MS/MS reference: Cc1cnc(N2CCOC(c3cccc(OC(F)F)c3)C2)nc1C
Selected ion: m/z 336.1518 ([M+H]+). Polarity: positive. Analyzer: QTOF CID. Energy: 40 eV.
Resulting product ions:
107.061 <11> <C6H7N2+>
108.081 <7>
123.092 <6>
124.088 <6>
148.087 <14> <C8H10N3+>
150.103 <100> <C8H12N3+>
197.107 <6>
224.119 <17> <C14H14N3+>
CCS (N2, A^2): 172.3
